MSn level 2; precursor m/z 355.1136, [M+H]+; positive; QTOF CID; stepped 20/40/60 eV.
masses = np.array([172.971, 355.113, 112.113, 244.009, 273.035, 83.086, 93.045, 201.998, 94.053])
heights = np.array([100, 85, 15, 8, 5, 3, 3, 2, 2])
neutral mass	354.1055
formula	C15H23BrN4O
rdbe	6
smiles	Cn1cc(Br)c(CNC(=O)C2CN(C3CCCCC3)C2)n1
